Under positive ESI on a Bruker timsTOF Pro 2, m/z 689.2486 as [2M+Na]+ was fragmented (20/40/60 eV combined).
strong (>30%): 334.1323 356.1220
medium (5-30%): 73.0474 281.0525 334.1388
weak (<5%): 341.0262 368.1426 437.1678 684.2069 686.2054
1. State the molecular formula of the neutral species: C17H17F2N3O2
2. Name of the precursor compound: 5-[2-(2,4-difluorophenyl)propyl]-3-(2-propyl-1,3-oxazol-4-yl)-1,2,4-oxadiazole
3. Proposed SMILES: CCCc1nc(-c2noc(CC(C)c3ccc(F)cc3F)n2)co1
